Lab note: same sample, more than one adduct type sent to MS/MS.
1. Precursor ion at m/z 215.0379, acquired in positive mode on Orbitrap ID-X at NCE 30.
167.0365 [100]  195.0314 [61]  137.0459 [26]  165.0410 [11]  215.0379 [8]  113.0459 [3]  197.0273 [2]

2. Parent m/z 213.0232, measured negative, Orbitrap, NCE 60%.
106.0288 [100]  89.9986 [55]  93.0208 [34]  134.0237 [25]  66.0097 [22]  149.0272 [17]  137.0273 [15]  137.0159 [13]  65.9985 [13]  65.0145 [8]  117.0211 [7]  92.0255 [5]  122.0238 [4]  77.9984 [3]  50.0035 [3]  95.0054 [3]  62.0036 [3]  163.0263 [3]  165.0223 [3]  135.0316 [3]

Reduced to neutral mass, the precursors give 214.0306 from 215.0379 as [M+H]+, 214.0305 from 213.0232 as [M-H]-.
formula: C7H4F2N4O2
fragments: from the [M-H]- precursor, 149.0272 C6H2FN4-, 134.0237 C5H2N4O-, 117.0211 C5HN4-
smiles: O=C(O)c1cnc2ncnn2c1C(F)F
